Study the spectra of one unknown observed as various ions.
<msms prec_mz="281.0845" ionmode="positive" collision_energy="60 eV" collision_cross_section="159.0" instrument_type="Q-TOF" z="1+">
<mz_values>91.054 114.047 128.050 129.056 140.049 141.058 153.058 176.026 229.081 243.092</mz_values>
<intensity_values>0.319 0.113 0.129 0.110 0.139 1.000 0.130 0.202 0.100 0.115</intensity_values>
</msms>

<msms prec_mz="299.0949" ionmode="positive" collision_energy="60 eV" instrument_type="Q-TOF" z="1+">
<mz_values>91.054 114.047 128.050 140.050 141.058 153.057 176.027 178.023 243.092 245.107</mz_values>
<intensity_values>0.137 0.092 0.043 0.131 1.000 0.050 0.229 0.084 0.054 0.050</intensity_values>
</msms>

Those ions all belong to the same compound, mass 298.0878 from 281.0845 as [M+H-H2O]+; 298.0876 from 299.0949 as [M+H]+.
1. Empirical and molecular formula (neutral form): C17H15ClN2O
2. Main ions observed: from the [M+H]+ precursor, 245.107 C17H13N2+, 176.027 C10H7ClN+, 141.058 C10H7N+, 140.050 C10H6N+, 91.054 C7H7+
3. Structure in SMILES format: OCc1ccccc1NCc1cc(Cl)cc2cccnc12
